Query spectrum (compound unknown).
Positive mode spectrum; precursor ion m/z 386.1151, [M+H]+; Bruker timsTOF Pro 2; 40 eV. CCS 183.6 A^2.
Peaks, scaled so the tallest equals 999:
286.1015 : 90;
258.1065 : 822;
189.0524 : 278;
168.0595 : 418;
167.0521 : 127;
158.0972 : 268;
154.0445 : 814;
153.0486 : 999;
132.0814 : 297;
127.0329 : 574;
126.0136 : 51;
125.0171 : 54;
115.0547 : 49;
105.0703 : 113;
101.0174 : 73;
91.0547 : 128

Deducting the [M+H]+ adduct from the precursor gives 386.1151 - 1.0073 = 385.1078 Da.
140 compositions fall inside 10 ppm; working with C17H18F3N3O2S (+1.7 ppm; RDBE 9).
Fragment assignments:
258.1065 C14H16N3S+, loss of C3H3F3O2
189.0524 C9H8F3O+, loss of C8H11N3OS
168.0595 C7H10N3S+, loss of C10H9F3O2
153.0486 C7H9N2S+, loss of C10H10F3NO2
127.0329 C5H7N2S+, loss of C12H12F3NO2
125.0171 C5H5N2S+, loss of C12H14F3NO2
115.0547 C9H7+, loss of C8H12F3N3O2S
105.0703 C8H9+, loss of C9H10F3N3O2S
91.0547 C7H7+, loss of C10H12F3N3O2S; benzyl/tropylium
These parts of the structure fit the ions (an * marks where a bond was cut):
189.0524 *C(OCC(F)(F)F)c1ccccc1
168.0595 *N1CCN(c2nccs2)CC1
153.0486 *CCN(CC*)c1nccs1
91.0547 *C(*)c1ccccc1
Structure: O=C(C(OCC(F)(F)F)c1ccccc1)N1CCN(c2nccs2)CC1 (C17H18F3N3O2S).
